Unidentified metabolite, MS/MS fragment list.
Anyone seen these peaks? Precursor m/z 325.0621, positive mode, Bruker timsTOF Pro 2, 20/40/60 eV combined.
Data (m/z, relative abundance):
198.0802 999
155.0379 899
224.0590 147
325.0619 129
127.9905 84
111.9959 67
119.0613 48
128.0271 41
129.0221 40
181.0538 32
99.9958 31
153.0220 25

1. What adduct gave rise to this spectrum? [M+H]+
2. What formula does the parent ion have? C14H15Cl2N4O+
3. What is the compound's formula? C14H14Cl2N4O
4. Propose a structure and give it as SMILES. O=C(c1cc(Cl)c[nH]1)N1CCN(c2ncccc2Cl)CC1
